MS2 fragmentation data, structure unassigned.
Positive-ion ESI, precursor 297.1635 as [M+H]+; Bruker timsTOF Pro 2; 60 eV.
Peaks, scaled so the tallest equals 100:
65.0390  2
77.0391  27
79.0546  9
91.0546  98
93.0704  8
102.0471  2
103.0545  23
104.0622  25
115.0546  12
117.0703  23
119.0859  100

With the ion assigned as [M+H]+, the free molecule has mass 297.1635 - 1.0073 = 296.1562.
Elemental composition C15H24N2O2S (+1.3 ppm, RDBE 5), picked from 23 formulas within 10 ppm.
Interpreting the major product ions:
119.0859 C9H11+, loss of C6H14N2O2S
117.0703 C9H9+, loss of C6H16N2O2S
115.0546 C9H7+, loss of C6H18N2O2S
104.0622 C8H8+, loss of C7H17N2O2S
103.0545 C8H7+, loss of C7H18N2O2S
93.0704 C7H9+, loss of C8H16N2O2S
91.0546 C7H7+, loss of C8H18N2O2S; benzyl/tropylium
77.0391 C6H5+, loss of C9H20N2O2S; phenyl
Here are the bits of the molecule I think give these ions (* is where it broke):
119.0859 *Cc1cccc(C)c1C
117.0703 *Cc1cccc(C)c1C
104.0622 *c1cccc(C)c1C
103.0545 *c1cccc(C)c1C
The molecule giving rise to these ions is CCNS(=O)(=O)C1CCN(Cc2cccc(C)c2C)C1 (C15H24N2O2S).
Other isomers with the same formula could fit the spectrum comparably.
